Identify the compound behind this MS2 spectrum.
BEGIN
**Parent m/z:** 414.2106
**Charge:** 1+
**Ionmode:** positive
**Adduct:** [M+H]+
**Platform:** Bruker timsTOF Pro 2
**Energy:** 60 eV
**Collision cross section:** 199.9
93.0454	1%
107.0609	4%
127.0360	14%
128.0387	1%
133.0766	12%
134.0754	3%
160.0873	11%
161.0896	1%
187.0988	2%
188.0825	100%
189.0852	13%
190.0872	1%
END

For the [M+H]+ case the neutral comes to 414.2106 - 1.0073 = 413.2033 Da.
81 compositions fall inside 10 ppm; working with C22H25F2N5O (+1.5 ppm; RDBE 12).
Candidate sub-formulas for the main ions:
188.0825 C10H10N3O+, loss of C12H16F2N2
160.0873 C9H10N3+, loss of C13H16F2N2O
127.0360 C7H5F2+, loss of C15H21N5O
107.0609 C6H7N2+, loss of C16H19F2N3O
On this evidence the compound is N-{1-[(3,4-difluorophenyl)methyl]piperidin-4-yl}-2,5,7-trimethylpyrazolo[1,5-a]pyrimidine-3-carboxamide (C22H25F2N5O), SMILES Cc1cc(C)n2nc(C)c(C(=O)NC3CCN(Cc4ccc(F)c(F)c4)CC3)c2n1.
Isomers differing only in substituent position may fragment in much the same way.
